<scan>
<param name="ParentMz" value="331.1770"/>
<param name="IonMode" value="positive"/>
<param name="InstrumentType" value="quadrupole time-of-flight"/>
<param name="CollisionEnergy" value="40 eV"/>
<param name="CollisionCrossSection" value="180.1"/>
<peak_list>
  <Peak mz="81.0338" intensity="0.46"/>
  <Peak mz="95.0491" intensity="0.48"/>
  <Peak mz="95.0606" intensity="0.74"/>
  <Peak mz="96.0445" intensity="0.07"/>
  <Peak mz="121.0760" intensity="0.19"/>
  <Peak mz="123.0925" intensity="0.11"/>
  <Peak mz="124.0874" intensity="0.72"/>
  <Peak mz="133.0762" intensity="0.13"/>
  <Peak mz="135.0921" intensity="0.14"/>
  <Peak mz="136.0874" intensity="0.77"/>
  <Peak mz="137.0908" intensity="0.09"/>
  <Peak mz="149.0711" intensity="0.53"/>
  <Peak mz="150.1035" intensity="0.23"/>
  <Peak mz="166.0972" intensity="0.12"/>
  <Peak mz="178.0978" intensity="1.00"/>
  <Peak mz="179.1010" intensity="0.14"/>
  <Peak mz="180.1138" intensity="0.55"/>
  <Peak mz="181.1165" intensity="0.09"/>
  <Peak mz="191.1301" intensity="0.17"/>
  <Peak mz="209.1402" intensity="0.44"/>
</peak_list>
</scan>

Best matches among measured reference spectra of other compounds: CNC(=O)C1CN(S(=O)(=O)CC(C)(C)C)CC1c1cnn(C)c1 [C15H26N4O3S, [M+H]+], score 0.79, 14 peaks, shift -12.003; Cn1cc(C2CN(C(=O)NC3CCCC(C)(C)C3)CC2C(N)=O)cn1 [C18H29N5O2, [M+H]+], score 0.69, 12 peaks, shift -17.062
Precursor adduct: [M+H]+
Neutral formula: C17H22N4O3
Hydrogen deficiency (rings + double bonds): 9
Please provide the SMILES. n1cc(C2CN(C(=O)CCc3ccoc3)CC2C(=O)NC)cn1C
